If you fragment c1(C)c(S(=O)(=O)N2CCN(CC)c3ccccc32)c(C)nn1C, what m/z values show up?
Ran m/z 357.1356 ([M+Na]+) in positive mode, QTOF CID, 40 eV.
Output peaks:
77.0399 = 0.07 C6H5+
133.0781 = 0.24
138.9948 = 0.08
161.1077 = 1.00 C10H13N2+
189.1010 = 0.13
207.0807 = 0.02
